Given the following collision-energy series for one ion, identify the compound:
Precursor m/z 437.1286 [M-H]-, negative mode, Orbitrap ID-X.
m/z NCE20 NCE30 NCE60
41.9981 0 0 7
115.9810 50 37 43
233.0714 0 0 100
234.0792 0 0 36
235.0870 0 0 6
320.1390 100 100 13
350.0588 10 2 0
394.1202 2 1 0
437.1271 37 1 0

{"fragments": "320.1390 C19H18N3O2-; 115.9810 C3H2NO2S-", "formula": "C22H22N4O4S", "smiles": "O=C1Nc2ccc(CN3C(=O)CSC3=O)cc2C1=Cc1cc(CN2CCOCC2)c[nH]1"}
